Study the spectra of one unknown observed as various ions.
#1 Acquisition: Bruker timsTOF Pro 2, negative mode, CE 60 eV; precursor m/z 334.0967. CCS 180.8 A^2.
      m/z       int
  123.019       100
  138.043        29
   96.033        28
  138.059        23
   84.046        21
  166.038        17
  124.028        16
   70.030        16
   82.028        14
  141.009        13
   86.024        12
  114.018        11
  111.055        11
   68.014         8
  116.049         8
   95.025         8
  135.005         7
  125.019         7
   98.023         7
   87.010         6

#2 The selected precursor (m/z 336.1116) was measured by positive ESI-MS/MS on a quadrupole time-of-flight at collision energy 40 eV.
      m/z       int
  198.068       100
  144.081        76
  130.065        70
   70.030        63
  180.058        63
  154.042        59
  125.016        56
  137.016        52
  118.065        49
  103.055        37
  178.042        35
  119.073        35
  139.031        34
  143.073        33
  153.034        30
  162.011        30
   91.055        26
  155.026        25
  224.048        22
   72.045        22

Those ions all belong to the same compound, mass 335.1040 from 334.0967 as [M-H]-, 335.1043 from 336.1116 as [M+H]+.
formula: C16H18ClN3O3
fragments: from the [M-H]- precursor, 123.019 C5H3N2O2-, 86.024 C3H4NO2-, 84.046 C4H6NO-, 82.028 C4H4NO-, 70.030 C3H4NO-
smiles: Cc1noc(C)c1NC(=O)N1CCOC(c2ccccc2Cl)C1
